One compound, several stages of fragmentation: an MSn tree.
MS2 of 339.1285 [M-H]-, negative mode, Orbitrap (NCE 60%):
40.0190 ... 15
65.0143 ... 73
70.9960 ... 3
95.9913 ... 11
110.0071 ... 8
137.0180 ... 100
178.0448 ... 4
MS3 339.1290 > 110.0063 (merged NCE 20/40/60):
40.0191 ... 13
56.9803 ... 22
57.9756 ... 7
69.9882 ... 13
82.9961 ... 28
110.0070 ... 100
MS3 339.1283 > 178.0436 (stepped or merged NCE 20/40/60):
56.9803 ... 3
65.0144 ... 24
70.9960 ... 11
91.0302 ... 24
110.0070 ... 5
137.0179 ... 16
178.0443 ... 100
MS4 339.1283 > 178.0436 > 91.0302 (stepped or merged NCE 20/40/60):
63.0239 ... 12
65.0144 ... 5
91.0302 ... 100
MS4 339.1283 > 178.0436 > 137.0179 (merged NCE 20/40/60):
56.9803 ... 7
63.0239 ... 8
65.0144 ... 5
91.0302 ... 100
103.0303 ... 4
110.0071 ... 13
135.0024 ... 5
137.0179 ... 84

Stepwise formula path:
C18H19N4OS- -(C13H15N3O)-> C5H4NS-
C18H19N4OS- -(C10H11NO)-> C8H8N3S- -(C2H3N)-> C6H5N2S-
1. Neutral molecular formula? C18H20N4OS
2. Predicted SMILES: Cc1nc(C)c(-c2cc(C(=O)NCCCc3ccccc3)n[nH]2)s1
3. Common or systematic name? 3-(2,4-dimethylthiazol-5-yl)-N-(3-phenylpropyl)-1H-pyrazole-5-carboxamide
